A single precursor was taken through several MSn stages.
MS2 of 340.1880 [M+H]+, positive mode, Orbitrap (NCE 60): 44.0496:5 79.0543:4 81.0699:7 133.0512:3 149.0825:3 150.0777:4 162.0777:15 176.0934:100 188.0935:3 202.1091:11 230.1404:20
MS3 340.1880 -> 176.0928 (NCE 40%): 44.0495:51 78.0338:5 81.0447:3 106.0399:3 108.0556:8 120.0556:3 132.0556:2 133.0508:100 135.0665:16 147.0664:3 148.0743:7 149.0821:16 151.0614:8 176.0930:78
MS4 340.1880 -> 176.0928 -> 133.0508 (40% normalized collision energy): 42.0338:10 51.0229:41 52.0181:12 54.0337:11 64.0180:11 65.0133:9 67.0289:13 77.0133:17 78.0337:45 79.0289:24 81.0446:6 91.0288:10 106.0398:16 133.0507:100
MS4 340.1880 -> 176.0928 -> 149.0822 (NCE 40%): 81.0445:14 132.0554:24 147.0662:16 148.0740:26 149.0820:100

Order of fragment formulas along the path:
C17H22N7O+ -(C9H12N2O)-> C8H10N5+ -(C2H5N)-> C6H5N4+
C17H22N7O+ -(C9H12N2O)-> C8H10N5+ -(CHN)-> C7H9N4+
1. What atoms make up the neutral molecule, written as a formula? C17H21N7O
2. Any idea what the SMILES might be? Cc1cnc(OCC2CCCN(c3ncnc4c3cnn4C)C2)nc1
